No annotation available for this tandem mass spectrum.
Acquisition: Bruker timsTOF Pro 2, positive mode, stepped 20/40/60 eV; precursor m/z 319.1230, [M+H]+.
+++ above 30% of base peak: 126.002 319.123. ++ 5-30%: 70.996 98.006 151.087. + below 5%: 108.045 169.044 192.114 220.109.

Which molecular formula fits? C15H18N4O2S
Does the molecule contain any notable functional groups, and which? amide, methoxy, aniline nitrogen, pyridine, piperazine, thiazole
Tentative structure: COc1ccnc(N2CCN(C(=O)c3scnc3C)CC2)c1
